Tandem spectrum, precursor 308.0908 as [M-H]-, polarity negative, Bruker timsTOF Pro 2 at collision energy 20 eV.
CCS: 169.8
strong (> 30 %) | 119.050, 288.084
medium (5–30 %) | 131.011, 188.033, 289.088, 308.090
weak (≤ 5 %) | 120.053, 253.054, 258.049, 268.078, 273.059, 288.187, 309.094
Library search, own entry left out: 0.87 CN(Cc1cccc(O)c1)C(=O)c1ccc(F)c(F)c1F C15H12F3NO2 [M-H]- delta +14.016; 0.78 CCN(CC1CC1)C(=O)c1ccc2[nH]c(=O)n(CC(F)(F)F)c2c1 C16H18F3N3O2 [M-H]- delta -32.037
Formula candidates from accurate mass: C16H14F3NO2 (+1.3 ppm), C10H20Cl2F3N3 (-1.8 ppm), C13H24ClNOS2 (-2.3 ppm), C10H16FN3O7 (+2.7 ppm), C6H15F4N7OS (-4.6 ppm); 50 CHNOPSFCl formulas within 10 ppm
Anyone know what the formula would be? C16H14F3NO2
Major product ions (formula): 288.084 C16H12F2NO2-, 131.011 C6H2F3-, 119.050 C8H7O-
Losses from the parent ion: FH (hydrogen fluoride) to 288.084
In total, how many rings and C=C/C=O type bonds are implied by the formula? 9
Detected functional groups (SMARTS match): amide, phenol, benzene ring, aryl fluoride
Inferred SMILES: CC(c1cccc(O)c1)N(C)C(=O)c1ccc(F)c(F)c1F
